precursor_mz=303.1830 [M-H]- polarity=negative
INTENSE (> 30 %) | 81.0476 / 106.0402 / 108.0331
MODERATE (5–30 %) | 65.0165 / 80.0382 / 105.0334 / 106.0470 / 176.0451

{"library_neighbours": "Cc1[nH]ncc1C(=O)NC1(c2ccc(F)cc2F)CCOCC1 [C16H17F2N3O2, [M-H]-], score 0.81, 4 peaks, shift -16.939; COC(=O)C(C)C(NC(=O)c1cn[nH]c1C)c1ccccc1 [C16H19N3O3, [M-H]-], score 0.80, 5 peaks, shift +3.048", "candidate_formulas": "C9H24N10S (-1.1 ppm), C16H24N4O2 (+1.2 ppm), C13H25FN4O3 (-2.6 ppm), C13H28N4O2S (-9.9 ppm); 13 CHNOPSFCl formulas within 10 ppm", "formula": "C16H24N4O2", "fragments": "176.0451 C8H6N3O2-; 108.0331 C5H4N2O-; 106.0402 C5H4N3-", "smiles": "Cc1nc(C(=O)N2CCNC(=O)C2CC2CCCCC2)c[nH]1", "instrument": "Bruker timsTOF Pro 2", "collision_energy": "60 eV", "ccs": "179.0"}
